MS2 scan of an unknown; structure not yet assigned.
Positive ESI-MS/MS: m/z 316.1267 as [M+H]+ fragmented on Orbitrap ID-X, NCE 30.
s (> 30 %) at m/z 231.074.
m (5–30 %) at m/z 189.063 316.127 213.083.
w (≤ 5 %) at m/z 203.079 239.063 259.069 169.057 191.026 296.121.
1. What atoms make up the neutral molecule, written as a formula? C14H16F3N3O2
2. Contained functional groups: amide, pyridine, morpholine, trifluoromethyl
3. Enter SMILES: O=C(NC1CC1)C1CN(c2ncccc2C(F)(F)F)CCO1
